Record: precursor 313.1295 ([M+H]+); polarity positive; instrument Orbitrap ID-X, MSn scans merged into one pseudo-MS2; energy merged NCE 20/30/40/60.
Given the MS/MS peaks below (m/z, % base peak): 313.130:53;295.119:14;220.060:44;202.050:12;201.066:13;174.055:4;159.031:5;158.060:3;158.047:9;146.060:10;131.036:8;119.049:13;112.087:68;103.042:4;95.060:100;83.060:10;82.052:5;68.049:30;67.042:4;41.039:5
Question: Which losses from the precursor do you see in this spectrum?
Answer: H2O (water) to 295.119
Question: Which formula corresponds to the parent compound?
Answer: C16H16N4O3
Question: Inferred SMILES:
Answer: COc1ccc2c(=O)c(C(=O)NCCc3cnc[nH]3)c[nH]c2c1
